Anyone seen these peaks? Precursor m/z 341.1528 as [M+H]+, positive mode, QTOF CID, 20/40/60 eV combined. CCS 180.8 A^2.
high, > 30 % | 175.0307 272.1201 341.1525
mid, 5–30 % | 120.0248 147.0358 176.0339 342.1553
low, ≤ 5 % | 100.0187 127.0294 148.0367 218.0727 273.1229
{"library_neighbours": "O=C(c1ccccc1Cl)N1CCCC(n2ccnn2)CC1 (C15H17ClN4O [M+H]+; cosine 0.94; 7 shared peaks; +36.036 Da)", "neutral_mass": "340.1448", "formula": "C17H17FN6O", "precursor_ion": "C17H18FN6O+", "fragments": "272.1201 C15H15FN3O+, 175.0307 C9H4FN2O+, 147.0358 C8H4FN2+", "smiles": "O=C(c1cc2nccnc2cc1F)N1CCCC(Cn2cncn2)C1"}
